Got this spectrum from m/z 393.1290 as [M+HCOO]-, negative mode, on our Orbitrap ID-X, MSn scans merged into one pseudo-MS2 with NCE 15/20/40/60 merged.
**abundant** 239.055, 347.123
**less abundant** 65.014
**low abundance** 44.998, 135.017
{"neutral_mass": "348.1310", "candidate_formulas": "C16H15F3N6 (-0.7 ppm), C11H21N6O5P (-0.9 ppm), C18H18F6 (-1.4 ppm), C26H17F (-1.8 ppm); 39 CHNOPSFCl formulas within 5 ppm", "formula": "C16H15F3N6", "precursor_ion": "C17H16F3N6O2-", "fragments": "347.123 C16H14F3N6-, 239.055 C10H6F3N4-", "smiles": "c1(C(F)(F)F)cc(NCc2cnn(C)c2C)nc(-c2cccnc2)n1"}
